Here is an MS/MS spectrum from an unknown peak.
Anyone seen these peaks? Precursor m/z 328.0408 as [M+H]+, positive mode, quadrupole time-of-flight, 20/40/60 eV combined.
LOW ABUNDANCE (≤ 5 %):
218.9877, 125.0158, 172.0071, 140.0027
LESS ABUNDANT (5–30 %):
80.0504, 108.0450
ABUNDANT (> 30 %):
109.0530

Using [M+H]+, the arithmetic 328.0408 - 1.0073 gives 327.0335 Da for M.
Candidates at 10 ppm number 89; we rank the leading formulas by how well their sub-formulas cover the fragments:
C14H14ClNO4S +1.0 ppm, 100%
C17H11Cl2N3 +1.6 ppm, 100%
C7H9Cl2F2N9 +2.8 ppm, 100%
Tie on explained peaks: C14H14ClNO4S vs C17H11Cl2N3. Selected C14H14ClNO4S at +1.0 ppm, RDBE 8.
Interpreting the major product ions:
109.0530 C6H7NO+, loss of C8H8ClO3S
108.0450 C6H6NO+, loss of C8H9ClO3S
80.0504 C5H6N+, loss of C9H9ClO4S
Fragment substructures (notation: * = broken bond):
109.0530 *Nc1ccccc1O
108.0450 *Nc1ccccc1O
The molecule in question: 5-chloro-N-(2-hydroxyphenyl)-2-methoxy-4-methylbenzene-1-sulfonamide (C14H14ClNO4S), SMILES COc1cc(C)c(Cl)cc1S(=O)(=O)Nc1ccccc1O.
